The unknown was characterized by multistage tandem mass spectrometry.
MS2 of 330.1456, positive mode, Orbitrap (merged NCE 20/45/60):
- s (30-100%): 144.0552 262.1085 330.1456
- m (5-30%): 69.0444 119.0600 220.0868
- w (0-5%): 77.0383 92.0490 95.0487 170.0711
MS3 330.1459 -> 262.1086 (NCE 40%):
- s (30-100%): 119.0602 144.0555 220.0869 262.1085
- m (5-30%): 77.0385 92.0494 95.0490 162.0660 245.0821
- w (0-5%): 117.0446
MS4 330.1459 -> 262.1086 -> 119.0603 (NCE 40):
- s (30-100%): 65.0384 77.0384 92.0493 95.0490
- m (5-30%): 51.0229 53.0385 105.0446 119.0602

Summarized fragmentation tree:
C18H16N7+ -(C3H4N2)-> C15H12N5+
Precursor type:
[M+H]+
Write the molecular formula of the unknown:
C18H15N7
Best-matching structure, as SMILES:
c1ccc(Nc2nc(Nc3ccccc3)nc(-n3cccn3)n2)cc1
